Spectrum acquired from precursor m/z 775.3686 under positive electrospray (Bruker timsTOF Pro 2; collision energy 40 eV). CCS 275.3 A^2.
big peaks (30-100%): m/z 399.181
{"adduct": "[2M+Na]+", "formula": "C22H24N4O2", "rdbe": "13"}
